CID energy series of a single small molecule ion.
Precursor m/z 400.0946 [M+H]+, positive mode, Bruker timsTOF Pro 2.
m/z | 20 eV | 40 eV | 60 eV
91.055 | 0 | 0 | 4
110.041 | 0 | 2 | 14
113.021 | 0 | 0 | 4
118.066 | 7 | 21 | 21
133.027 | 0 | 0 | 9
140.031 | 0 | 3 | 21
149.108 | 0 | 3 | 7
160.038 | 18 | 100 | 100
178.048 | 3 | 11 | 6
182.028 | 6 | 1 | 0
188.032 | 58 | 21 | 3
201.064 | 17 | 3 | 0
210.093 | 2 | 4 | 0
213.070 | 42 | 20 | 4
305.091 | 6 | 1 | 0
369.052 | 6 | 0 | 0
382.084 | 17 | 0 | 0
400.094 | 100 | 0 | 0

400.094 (C17H17F3N3O3S+) dominates at low energy and 160.038 (C7H5F3N+) at high energy.
1. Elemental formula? C17H16F3N3O3S
2. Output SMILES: N(C)S(=O)(=O)c1ccc2c(c1)N(C(=O)Cc1cccc(C(F)(F)F)n1)CC2
